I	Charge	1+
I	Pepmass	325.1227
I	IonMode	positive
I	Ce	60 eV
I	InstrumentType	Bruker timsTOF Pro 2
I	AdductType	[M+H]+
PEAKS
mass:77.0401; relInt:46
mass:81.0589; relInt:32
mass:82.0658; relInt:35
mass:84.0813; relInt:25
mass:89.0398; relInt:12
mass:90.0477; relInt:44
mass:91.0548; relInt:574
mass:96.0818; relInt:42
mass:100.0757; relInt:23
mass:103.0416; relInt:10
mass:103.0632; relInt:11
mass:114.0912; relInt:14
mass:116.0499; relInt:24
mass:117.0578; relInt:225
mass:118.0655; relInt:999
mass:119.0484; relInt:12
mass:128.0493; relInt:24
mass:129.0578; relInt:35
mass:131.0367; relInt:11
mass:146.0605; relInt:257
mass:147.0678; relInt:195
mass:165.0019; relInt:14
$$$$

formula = C15H20N2O4S
smiles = CC1CN(S(=O)(=O)c2ccc3c(c2)C(=O)NCC3)CC1CO
